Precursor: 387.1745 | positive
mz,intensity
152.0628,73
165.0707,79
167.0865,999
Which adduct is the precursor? [M+H]+. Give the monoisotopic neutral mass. 386.1664. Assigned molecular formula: C21H26N2O3S. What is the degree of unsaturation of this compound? 10. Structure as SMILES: N1(C2CS(=O)(=O)CC2O)CCN(C(c2ccccc2)c2ccccc2)CC1. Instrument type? Bruker timsTOF Pro 2. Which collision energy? 40 eV. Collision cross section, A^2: 192.7.
